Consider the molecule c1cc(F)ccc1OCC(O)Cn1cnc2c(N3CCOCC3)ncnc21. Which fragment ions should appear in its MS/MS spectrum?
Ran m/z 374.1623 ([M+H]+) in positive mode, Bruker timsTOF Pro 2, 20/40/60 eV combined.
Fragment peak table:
374.1629 (100, C18H21FN5O3+), 218.1044 (28), 219.1113 (24), 246.1356 (20), 162.0790 (14), 174.0782 (11), 206.1050 (10), 175.0858 (8), 202.1096 (6), 262.1302 (6, C12H16N5O2+), 160.0635 (5), 161.0770 (4), 135.0669 (4, C6H7N4+), 134.0604 (4), 147.0666 (3, C7H7N4+), 188.0939 (3)
Collision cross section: 190.2
